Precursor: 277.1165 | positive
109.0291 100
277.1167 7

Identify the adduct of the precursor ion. [M+H]+
Formula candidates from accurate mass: C13H19F2O2P (+0.5 ppm), C12H15F3N2O2 (+2.4 ppm), C10H12N8O2 (+3.3 ppm), C7H18F2N4O3S (+8.9 ppm), C9H19F3N2O2S (-9.8 ppm); 21 CHNOPSFCl formulas within 10 ppm
Which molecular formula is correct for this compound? C12H15F3N2O2
Notes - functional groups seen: amide; tertiary amine; piperazine; furan; trifluoromethyl
Predicted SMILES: Cc1occc1C(=O)N1CCN(CC(F)(F)F)CC1
Instrument: Bruker timsTOF Pro 2
CE: 20 eV
Collision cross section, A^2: 157.4
